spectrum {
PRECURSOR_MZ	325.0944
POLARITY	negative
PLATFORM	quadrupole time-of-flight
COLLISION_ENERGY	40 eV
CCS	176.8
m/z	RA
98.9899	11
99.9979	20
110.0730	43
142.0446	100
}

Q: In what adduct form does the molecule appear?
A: [M-H]-
Q: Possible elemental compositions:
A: C14H16F2N4OS (+1.2 ppm), C9H20ClN6O3P (-1.9 ppm), C11H17F3N4O2S (-2.3 ppm), C17H15FN4S (+4.7 ppm); 65 CHNOPSFCl formulas within 10 ppm
Q: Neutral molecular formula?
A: C14H16F2N4OS
Q: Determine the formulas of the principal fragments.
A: 142.0446 C5H8N3S-, 99.9979 C2H2N3S-
Q: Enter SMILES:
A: CC(C)n1cnnc1SCCC(=O)Nc1cc(F)cc(F)c1
Q: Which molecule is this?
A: N-(3,5-difluorophenyl)-3-{[4-(propan-2-yl)-4H-1,2,4-triazol-3-yl]sulfanyl}propanamide
